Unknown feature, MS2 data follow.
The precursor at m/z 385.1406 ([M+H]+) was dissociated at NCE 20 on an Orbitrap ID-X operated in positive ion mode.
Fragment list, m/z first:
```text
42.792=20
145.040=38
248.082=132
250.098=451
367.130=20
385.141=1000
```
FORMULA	C21H16N6O2
SMILES	n1cc2ccc(C(=O)Nc3cccc(Cn4nc5ccccn5c4=O)c3)cn2c1
